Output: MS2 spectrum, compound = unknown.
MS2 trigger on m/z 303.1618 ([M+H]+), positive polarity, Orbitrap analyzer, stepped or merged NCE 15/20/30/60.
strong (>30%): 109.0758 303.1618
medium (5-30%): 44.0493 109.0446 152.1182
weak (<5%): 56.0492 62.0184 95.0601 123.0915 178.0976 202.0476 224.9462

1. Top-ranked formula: C16H19FN4O
2. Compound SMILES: C1CCN(C(=O)NCc2ccc(F)cc2)Cc2cnn(C)c21
